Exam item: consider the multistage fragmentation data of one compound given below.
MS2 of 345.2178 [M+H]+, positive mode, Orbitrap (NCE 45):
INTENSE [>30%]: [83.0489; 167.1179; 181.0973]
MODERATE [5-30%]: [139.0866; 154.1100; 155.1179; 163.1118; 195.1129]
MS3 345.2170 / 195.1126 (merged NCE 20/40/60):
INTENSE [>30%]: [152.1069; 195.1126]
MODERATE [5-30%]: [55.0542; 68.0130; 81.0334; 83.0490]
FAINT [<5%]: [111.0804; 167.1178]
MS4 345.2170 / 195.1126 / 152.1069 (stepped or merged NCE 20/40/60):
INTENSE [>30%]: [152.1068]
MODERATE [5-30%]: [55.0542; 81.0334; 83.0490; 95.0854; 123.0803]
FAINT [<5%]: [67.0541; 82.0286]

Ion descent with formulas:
C20H29N2O3+, minus C10H14O gives C10H15N2O2+, minus CHNO gives C9H14NO+
formula	C20H28N2O3
smiles	Cc1ccc(C(C)C)c(OCC(=O)NN=C2CC(=O)CC(C)(C)C2)c1
